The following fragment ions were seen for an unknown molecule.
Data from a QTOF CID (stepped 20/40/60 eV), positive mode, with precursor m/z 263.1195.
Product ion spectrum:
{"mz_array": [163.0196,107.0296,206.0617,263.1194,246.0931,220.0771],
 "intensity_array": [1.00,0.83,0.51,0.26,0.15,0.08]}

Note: [M+H]+ assumed; M = 263.1195 - 1.0073 = 262.1122 Da.
17 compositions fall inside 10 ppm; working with C14H15FN2O2 (+1.8 ppm; RDBE 8).
Assigned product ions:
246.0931 C14H13FNO2+, loss of ammonia (H3N)
220.0771 C12H11FNO2+, loss of C2H5N
206.0617 C11H9FNO2+, loss of C3H7N
163.0196 C9H4FO2+, loss of C5H12N2
107.0296 C7H4F+, loss of C7H12N2O2
Candidate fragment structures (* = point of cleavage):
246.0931 *CCN(CC(*)C)C(=O)c1cc2cc(F)ccc2o1
163.0196 *C(=O)c1cc2cc(F)ccc2o1
The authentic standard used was 1-(5-fluoro-1-benzofuran-2-carbonyl)-3-methylpiperazine, C14H15FN2O2, SMILES CC1CN(C(=O)c2cc3cc(F)ccc3o2)CCN1.
